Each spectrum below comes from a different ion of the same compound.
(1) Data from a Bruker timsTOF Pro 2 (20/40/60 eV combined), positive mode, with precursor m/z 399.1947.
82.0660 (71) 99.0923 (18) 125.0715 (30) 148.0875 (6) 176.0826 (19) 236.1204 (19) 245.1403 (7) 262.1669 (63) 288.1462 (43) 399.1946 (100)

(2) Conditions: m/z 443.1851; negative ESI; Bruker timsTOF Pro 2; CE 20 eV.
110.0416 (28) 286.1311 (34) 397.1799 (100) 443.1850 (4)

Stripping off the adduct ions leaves 398.1874 from 399.1947 as [M+H]+, 398.1869 from 443.1851 as [M+HCOO]-.
- From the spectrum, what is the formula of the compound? C20H23FN6O2
- What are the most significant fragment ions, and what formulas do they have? from the [M+HCOO]- precursor, 397.1799 C20H22FN6O2-, 286.1311 C14H16N5O2-, 110.0416 C6H5FN-
- Inferred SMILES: C1C(NC(=O)Nc2ccc(F)cc2)CCN1Cc1cc(-c2cnn(C)c2C)no1
